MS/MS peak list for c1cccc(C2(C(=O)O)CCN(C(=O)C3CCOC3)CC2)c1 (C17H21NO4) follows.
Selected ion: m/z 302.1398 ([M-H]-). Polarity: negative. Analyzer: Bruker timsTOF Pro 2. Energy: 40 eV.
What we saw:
<peak_mz>92.0500 98.0599 110.0602 128.0732 224.1084 226.1240</peak_mz>
<I>18 100 22 71 34 11</I>
<label>"C6H6N-" "C5H8NO-" "C6H8NO-" "C6H10NO2-" "C15H14NO-" "C15H16NO-"</label>
CCS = 201.0
